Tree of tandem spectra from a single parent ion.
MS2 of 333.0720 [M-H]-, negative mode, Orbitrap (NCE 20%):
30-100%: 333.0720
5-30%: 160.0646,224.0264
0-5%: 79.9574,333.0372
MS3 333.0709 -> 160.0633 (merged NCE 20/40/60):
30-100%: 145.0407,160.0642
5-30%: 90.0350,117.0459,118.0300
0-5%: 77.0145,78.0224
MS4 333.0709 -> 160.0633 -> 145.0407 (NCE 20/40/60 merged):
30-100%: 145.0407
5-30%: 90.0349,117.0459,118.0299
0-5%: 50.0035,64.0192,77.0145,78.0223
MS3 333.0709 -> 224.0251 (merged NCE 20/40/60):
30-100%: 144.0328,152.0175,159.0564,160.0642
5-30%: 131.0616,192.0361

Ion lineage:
C16H14FN2O3S- -(C7H6FO2S)-> C9H8N2O- -(CH3)-> C8H5N2O-
C16H14FN2O3S- -(C7H6F)-> C9H8N2O3S-
Formula	C16H15FN2O3S
Smiles	CN1C(=O)Cc2cc(NS(=O)(=O)Cc3ccc(F)cc3)ccc21
